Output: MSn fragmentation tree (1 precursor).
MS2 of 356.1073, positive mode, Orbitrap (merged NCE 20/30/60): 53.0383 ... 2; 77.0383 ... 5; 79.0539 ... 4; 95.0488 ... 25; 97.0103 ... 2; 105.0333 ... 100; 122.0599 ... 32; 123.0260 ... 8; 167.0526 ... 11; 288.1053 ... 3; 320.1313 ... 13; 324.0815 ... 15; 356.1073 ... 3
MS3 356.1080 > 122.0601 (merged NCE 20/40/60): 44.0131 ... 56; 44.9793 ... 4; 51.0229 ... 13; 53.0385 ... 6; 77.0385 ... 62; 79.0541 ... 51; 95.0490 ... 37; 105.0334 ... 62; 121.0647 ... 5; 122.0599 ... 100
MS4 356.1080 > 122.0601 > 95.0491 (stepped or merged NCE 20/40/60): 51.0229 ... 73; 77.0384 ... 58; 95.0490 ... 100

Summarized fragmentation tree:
C17H23ClNO3S+ -(C10H15ClO2S)-> C7H8NO+ -(CHN)-> C6H7O+
Adduct	[M+H]+
Formula	C17H22ClNO3S
Smiles	COC(=O)CCCCC1SCC(NC(=O)c2ccccc2)C1Cl
